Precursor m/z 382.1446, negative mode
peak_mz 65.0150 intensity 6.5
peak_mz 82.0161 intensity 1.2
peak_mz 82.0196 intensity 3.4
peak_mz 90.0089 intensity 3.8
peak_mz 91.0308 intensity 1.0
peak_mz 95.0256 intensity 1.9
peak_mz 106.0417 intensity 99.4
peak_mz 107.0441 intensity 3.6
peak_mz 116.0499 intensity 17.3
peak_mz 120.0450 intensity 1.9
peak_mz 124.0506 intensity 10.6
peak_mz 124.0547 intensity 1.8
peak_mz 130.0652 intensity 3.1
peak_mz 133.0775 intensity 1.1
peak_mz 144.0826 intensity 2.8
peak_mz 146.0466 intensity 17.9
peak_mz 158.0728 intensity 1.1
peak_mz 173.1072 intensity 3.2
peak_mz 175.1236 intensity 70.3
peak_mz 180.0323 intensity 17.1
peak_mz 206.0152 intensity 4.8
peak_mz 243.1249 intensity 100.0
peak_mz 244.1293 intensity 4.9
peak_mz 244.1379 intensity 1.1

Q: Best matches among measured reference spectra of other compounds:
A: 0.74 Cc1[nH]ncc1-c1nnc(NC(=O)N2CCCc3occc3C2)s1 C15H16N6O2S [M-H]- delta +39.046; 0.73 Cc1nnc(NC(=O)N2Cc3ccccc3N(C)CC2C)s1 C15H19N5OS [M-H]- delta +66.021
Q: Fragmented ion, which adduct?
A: [M-H]-
Q: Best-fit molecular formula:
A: C18H21N7OS
Q: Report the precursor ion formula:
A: C18H20N7OS-
Q: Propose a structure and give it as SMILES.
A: Cc1[nH]ncc1-c1nnc(NC(=O)N2Cc3ccccc3N(C)CC2C)s1
Q: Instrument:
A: Bruker timsTOF Pro 2
Q: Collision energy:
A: 60 eV
Q: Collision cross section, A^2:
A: 201.2
